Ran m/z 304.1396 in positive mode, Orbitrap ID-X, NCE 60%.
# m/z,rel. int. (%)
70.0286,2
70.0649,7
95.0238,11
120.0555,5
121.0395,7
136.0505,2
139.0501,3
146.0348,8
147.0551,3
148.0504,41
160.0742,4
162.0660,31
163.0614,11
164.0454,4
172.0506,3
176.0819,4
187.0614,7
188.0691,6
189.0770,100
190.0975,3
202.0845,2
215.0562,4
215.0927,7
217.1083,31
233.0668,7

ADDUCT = [M+H]+
NEUTRAL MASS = 303.1331
FORMULA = C14H17N5O3
FRAGMENTS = 217.1083 C11H13N4O+; 189.0770 C9H9N4O+; 148.0504 C7H6N3O+
SMILES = CCn1cc(C(=O)O)c(=O)c2cnc(N3CCNCC3)nc21
NAME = pipemidic acid
